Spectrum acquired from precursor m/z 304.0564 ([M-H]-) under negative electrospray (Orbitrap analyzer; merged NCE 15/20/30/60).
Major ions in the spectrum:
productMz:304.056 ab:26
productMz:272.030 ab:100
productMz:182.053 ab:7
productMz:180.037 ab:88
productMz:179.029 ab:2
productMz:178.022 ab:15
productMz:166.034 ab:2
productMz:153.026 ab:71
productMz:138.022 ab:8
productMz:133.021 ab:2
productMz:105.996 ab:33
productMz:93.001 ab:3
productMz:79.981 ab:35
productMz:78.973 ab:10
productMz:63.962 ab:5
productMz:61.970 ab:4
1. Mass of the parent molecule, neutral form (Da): 305.0646
2. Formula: C11H13F2N3O3S
3. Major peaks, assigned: 272.030 C10H8F2N3O2S-; 180.037 C8H4F2N3-; 153.026 C7H3F2N2-
4. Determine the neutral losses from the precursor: CH4O (methanol) to 272.030
5. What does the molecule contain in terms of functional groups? methoxy; sulfonamide; benzene ring; imidazole; aryl fluoride
6. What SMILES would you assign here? COCCS(=O)(=O)NCc1nc2c(F)c(F)ccc2[nH]1
